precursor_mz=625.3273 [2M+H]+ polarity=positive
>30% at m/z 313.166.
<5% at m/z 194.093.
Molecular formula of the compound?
C17H20N4O2
Annotate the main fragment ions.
313.166 C17H21N4O2+, 194.093 C9H12N3O2+
functional_groups:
amide, benzene ring, imidazole
Propose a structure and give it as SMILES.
Cc1nccn1CC(=O)NC(C)C(=O)N1CCc2ccccc21
Which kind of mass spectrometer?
Bruker timsTOF Pro 2
CE:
20 eV
CCS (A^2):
231.5
